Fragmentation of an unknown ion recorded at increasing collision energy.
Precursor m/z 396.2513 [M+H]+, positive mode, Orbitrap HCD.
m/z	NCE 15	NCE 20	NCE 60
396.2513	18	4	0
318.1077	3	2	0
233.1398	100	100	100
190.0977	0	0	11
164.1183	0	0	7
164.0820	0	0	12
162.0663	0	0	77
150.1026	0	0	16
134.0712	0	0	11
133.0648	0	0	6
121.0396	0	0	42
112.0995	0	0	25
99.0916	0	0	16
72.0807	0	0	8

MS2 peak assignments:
233.1398 C12H17N4O+; 190.0977 C10H12N3O+; 164.0820 C8H10N3O+; 162.0663 C8H8N3O+; 150.1026 C8H12N3+; 134.0712 C7H8N3+; 121.0396 C6H5N2O+; 112.0995 C6H12N2+
Elemental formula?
C21H29N7O
Which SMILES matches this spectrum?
CCN1CCN(c2ncc(C(=O)N3CCN(c4ccccn4)CC3)c(C)n2)CC1
